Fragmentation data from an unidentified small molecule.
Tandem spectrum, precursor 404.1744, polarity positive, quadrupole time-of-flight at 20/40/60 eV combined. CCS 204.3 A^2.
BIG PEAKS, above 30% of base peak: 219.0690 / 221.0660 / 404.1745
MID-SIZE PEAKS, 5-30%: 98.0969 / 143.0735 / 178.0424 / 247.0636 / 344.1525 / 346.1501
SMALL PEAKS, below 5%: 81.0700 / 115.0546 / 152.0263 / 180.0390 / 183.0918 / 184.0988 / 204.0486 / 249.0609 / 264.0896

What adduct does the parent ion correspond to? [M+H]+
Q: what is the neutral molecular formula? C21H26ClN3O3
Give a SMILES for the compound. COC(=O)C1(NC(=O)Cc2c(C)nn(-c3ccc(Cl)cc3)c2C)CCCCC1
